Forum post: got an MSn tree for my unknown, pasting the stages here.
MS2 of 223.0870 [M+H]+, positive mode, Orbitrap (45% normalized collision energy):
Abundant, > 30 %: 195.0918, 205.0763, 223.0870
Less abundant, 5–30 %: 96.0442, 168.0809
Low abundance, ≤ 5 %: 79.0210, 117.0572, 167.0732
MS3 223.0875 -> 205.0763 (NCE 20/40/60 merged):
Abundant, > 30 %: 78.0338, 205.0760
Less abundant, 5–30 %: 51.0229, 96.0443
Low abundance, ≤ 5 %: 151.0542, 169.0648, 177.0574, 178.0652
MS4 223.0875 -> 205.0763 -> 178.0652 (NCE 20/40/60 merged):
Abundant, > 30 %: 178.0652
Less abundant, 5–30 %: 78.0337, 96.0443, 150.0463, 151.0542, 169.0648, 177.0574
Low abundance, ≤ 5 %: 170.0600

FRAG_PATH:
C14H11N2O+ -(H2O)-> C14H9N2+ -(CHN)-> C13H8N+
Q: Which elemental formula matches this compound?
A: C14H10N2O
Q: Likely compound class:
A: Organoheterocyclic compounds > Indoles and derivatives > Indolines
Q: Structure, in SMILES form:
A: O=C1Nc2ccccc2C1=Cc1ccccn1
